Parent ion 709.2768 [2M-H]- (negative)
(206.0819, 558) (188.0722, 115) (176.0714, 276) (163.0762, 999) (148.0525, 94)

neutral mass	355.1420
formula	C20H21NO5
precursor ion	C40H41N2O10-
smiles	O=C(O)C(CNC(=O)C1COc2cc(OC)ccc2C1)c1ccccc1
instrument	Bruker timsTOF Pro 2
collision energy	60 eV
ccs	265.5
